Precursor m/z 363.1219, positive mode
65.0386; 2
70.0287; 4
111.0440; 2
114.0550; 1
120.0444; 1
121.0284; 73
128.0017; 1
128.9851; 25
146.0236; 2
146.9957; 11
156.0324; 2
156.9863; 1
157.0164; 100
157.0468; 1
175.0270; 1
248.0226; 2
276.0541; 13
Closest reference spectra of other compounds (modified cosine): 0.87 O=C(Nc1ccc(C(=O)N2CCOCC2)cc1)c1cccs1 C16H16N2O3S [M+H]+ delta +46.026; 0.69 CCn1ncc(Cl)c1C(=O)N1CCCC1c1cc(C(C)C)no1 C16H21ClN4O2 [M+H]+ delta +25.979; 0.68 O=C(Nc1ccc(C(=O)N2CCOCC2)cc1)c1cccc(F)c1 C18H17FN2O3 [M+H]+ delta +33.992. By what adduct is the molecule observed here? [M+H]+. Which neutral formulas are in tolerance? C17H19ClN4O3 (+0.2 ppm), C15H21ClF2N4S (+0.8 ppm), C11H23FN2O8S (-3.6 ppm); 59 CHNOPSFCl formulas within 5 ppm. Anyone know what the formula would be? C17H19ClN4O3. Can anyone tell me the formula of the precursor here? C17H20ClN4O3+. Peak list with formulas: 276.0541 C13H11ClN3O2+; 157.0164 C6H6ClN2O+; 128.9851 C4H2ClN2O+. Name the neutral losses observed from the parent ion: C4H9NO (morpholine) to 276.0541. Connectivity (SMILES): CCn1ncc(Cl)c1C(=O)Nc1ccc(C(=O)N2CCOCC2)cc1. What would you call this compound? 4-chloro-1-ethyl-N-[4-(morpholin-4-ylcarbonyl)phenyl]-1H-pyrazole-5-carboxamide. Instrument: Orbitrap ID-X. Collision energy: NCE 60.
